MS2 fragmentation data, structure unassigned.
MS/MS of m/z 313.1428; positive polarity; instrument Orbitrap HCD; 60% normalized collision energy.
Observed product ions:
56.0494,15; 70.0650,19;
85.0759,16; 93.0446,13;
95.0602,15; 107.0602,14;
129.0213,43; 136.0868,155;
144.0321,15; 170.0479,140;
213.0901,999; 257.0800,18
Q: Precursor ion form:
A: [M+H]+
Q: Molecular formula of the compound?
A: C14H21ClN4O2
Q: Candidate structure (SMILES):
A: c1c(Cl)nc(C)nc1N1CCN(C(=O)OC(C)(C)C)CC1
